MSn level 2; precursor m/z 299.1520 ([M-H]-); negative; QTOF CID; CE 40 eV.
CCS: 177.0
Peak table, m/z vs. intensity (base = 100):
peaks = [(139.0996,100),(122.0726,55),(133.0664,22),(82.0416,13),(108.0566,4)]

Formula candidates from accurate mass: C11H23F3N4S (-0.9 ppm), C16H20N4O2 (+2.2 ppm), C13H24ClF3N2 (+4.2 ppm); 25 CHNOPSFCl formulas within 10 ppm. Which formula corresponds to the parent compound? C16H20N4O2. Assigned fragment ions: 139.0996 C6H11N4-, 133.0664 C9H9O-, 122.0726 C6H8N3-, 108.0566 C5H6N3-, 82.0416 C3H4N3-. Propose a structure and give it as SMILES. c1(C)n[nH]c(C(CC)NC(=O)C2CCOc3ccccc32)n1. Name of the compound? N-[1-(3-methyl-1H-1,2,4-triazol-5-yl)propyl]-3,4-dihydro-2H-1-benzopyran-4-carboxamide.
